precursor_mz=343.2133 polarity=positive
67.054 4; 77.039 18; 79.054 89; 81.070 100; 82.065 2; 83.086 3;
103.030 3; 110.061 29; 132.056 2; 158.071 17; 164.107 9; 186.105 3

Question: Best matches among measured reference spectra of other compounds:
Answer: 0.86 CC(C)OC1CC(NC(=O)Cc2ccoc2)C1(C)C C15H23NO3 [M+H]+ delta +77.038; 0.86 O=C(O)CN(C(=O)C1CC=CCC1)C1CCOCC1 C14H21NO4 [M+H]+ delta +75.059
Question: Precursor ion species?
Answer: [M+H]+
Question: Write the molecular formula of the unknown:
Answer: C19H26N4O2
Question: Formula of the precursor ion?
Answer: C19H27N4O2+
Question: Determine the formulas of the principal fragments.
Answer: 158.071 C9H8N3+, 110.061 C6H8NO+, 81.070 C6H9+, 79.054 C6H7+, 77.039 C6H5+
Question: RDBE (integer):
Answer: 9
Question: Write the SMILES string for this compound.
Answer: N1(C(=O)C2(CCOC)CCC2)CCC(Nc2ccc(C#N)cn2)CC1
Question: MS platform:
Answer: Bruker timsTOF Pro 2
Question: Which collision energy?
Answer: 60 eV
Question: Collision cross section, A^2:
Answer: 186.5
